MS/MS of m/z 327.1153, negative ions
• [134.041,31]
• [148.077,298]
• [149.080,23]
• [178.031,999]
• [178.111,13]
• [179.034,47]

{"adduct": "[M-H]-", "formula": "C18H17FN2O3", "fragments": "178.031 C9H5FNO2-, 148.077 C9H10NO-, 134.041 C8H5FN-", "smiles": "Fc1cccc(C(=O)NCC(=O)N2CCCc3cccc(O)c32)c1", "instrument": "Bruker timsTOF Pro 2", "collision_energy": "20 eV", "ccs": "176.8"}
